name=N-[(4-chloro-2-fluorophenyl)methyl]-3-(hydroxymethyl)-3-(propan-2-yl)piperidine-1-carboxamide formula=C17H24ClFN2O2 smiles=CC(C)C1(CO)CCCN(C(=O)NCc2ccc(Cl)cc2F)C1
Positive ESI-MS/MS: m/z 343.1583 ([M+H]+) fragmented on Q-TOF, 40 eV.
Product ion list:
{"msms": [[70.065,12,"C4H8N+"],[81.070,18,"C6H9+"],[84.081,30,"C5H10N+"],[98.097,21,"C6H12N+"],[109.102,20,"C8H13+"],[123.117,7,"C9H15+"],[140.144,100,"C9H18N+"],[143.007,23,"C7H5ClF+"],[158.155,84,"C9H20NO+"]]}
CCS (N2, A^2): 179.3
